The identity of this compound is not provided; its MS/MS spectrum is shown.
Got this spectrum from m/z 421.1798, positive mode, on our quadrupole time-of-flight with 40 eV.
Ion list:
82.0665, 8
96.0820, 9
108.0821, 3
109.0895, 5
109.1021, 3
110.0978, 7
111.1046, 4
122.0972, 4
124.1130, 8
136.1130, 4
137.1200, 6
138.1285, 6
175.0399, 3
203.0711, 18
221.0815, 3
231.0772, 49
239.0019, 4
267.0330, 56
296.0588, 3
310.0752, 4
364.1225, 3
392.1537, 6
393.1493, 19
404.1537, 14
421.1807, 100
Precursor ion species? [M+H]+. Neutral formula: C21H28N2O5S. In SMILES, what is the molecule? C1CN(S(=O)(=O)c2ccc3oc(C(=O)OCC)c(C)c3c2)CCC12CCNCC2.
